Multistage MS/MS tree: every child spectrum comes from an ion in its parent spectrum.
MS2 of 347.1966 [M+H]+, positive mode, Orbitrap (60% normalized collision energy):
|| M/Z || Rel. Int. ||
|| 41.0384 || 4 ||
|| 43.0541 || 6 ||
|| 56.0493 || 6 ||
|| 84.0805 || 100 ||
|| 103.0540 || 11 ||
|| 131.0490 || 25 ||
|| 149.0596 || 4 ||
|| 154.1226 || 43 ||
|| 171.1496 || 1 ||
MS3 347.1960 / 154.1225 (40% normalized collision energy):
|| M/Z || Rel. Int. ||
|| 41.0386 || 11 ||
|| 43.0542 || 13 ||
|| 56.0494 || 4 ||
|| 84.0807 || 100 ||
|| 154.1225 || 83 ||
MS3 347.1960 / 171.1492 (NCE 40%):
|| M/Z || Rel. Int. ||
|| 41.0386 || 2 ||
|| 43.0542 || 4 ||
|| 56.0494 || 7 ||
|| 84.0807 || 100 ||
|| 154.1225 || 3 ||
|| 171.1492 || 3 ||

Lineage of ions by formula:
C19H27N2O4+, minus C10H11NO3 gives C9H16NO+
C19H27N2O4+, minus C10H8O3 gives C9H19N2O+
Q: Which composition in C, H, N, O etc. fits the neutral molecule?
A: C19H26N2O4
Q: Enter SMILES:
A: CC(C)C(=O)NC1CCCN(C(=O)CCc2ccccc2C(=O)O)C1
